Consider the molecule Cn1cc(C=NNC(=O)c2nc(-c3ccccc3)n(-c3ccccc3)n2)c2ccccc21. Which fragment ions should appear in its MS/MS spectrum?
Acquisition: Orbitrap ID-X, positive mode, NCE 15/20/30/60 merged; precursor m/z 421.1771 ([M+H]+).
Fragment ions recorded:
91.0541=0.040 92.0493=0.028 117.0446=0.057 130.0650=0.063 [C9H8N+] 142.0525=0.336 [C9H6N2+] 157.0759=0.330 [C10H9N2+] 222.1027=0.337 [C14H12N3+] 265.1084=0.140 [C15H13N4O+] 266.0924=0.216 421.1767=1.000 [C25H21N6O+]
